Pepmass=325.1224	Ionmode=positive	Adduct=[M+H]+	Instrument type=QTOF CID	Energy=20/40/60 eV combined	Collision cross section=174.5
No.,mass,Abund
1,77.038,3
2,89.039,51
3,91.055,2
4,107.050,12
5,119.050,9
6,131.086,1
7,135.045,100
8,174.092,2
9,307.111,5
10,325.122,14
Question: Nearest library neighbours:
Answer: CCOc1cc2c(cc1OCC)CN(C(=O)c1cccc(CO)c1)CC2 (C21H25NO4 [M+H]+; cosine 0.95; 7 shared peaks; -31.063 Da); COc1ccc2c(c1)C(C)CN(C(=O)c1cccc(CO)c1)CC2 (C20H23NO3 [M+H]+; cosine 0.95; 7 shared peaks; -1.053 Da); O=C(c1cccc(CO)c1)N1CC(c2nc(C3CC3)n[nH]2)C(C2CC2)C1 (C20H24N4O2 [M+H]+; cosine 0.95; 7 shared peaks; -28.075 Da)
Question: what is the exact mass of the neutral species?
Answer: 324.1144
Question: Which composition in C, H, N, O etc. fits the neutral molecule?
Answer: C15H20N2O4S
Question: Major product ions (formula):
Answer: 307.111 C15H19N2O3S+, 135.045 C8H7O2+, 119.050 C8H7O+, 107.050 C7H7O+, 89.039 C7H5+
Question: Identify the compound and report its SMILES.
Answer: O=C(c1cccc(CO)c1)N1CCC(S(=O)(=O)NC2CC2)C1
Question: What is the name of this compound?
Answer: N-cyclopropyl-1-[3-(hydroxymethyl)benzoyl]pyrrolidine-3-sulfonamide
